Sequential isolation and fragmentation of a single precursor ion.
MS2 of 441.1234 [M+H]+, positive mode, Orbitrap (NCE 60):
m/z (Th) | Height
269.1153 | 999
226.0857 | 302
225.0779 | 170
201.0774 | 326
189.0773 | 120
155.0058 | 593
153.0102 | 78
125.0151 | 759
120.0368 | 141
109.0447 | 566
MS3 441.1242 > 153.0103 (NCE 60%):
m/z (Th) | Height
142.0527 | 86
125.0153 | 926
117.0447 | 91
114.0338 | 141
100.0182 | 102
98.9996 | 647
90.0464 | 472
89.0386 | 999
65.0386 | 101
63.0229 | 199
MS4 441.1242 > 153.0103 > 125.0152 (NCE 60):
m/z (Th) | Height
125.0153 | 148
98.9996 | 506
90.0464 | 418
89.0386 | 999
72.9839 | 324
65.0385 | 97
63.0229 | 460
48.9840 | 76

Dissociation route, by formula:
C21H19ClFN6O2+ -(C13H13FN6O)-> C8H6ClO+ -(CO)-> C7H6Cl+
Q: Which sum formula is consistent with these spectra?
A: C21H18ClFN6O2
Q: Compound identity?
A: Ravoxertinib
Q: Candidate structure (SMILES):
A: Cn1nccc1Nc1nccc(-c2ccn(C(CO)c3ccc(Cl)c(F)c3)c(=O)c2)n1
